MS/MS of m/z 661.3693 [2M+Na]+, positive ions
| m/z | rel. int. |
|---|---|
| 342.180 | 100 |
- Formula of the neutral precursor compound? C17H25N3O3
- What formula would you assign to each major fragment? 342.180 C17H25N3NaO3+
- Instrument: Bruker timsTOF Pro 2
- Energy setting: 20 eV
- CCS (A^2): 257.7
